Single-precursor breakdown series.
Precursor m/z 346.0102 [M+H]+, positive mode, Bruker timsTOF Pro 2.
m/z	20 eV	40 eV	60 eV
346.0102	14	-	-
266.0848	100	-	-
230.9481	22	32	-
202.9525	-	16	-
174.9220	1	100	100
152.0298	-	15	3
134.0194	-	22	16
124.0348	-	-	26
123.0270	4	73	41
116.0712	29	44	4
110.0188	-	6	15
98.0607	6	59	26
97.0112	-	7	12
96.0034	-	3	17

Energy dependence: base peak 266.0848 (C13H16NO3S+) at low CE -> 174.9220 (C5H4BrS+) at high CE.
FRAGMENTS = 266.0848 C13H16NO3S+, 230.9481 C8H8BrOS+, 202.9525 C7H8BrS+, 174.9220 C5H4BrS+, 152.0298 C8H8OS+, 134.0194 C8H6S+, 124.0348 C7H8S+, 123.0270 C7H7S+
FORMULA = C13H16BrNO3S
SMILES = C1CN(C(=O)CCCc2ccc(Br)s2)CC1C(=O)O
